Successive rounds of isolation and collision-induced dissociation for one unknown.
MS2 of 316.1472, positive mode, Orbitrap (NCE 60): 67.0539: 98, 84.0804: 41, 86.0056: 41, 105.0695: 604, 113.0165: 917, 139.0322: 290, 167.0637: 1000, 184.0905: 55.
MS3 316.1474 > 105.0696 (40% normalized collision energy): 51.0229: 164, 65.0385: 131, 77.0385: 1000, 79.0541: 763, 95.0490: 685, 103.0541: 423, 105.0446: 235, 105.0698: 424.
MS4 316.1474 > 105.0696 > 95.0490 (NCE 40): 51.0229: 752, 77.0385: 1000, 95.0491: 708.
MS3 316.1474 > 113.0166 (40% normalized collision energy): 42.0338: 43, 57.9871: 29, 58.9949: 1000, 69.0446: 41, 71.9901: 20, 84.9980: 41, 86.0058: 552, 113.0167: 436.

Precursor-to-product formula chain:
C17H22N3OS+ -(C9H13N3OS)-> C8H9+
C17H22N3OS+ -(C13H17NO)-> C4H5N2S+
Adduct: [M+H]+
Formula: C17H21N3OS
Smiles: Cc1cccc(CC(=O)NCC2CCCN2c2nccs2)c1
